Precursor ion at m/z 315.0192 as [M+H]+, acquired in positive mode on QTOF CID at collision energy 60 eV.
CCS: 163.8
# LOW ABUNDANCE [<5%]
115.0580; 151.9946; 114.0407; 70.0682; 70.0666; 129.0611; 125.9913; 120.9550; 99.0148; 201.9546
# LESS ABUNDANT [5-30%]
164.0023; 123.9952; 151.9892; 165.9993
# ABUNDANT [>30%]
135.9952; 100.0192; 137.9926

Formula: C12H11ClN2O4S
Smiles: C=CCN(CC(=O)O)S(=O)(=O)c1ccc(Cl)cc1C#N
